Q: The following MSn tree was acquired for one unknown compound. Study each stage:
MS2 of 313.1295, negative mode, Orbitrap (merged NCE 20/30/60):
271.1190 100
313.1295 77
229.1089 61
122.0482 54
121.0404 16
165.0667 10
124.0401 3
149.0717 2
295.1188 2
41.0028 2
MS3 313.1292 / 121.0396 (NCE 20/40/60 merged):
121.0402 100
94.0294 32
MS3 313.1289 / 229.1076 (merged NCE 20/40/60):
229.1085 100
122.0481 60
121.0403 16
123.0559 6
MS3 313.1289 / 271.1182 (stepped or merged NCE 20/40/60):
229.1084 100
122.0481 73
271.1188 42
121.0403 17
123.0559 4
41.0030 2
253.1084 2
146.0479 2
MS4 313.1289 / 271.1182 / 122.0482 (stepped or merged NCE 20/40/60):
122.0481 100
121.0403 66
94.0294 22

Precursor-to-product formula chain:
C16H17N4O3-, minus C2H2O gives C14H15N4O2-, minus C8H9N2O gives C6H6N2O-
ADDUCT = [M-H]-
FORMULA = C16H18N4O3
SMILES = CC(=O)Nc1ccc(Oc2ccc(NC(C)=O)c(N)c2)cc1N
NAME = N-{4-[4-(acetylamino)-3-aminophenoxy]-2-aminophenyl}acetamide
